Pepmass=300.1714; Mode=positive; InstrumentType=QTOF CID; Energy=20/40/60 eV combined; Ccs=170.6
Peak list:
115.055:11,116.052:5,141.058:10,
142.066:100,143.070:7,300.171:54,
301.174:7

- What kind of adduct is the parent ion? [M+H]+
- Monoisotopic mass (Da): 299.1634
- Molecular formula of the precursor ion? C17H22N3O2+
- Which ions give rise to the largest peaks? 142.066 C10H8N+; 141.058 C10H7N+
- Assignment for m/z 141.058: C10H7N+
- Proposed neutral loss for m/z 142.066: C7H14N2O2
- Elemental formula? C17H21N3O2
- How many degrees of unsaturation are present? 9
- List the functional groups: amide; methoxy; tertiary amine; benzene ring; pyridine; piperazine
- Putative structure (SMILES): COCC(=O)N1CCN(Cc2cccc3cccnc23)CC1
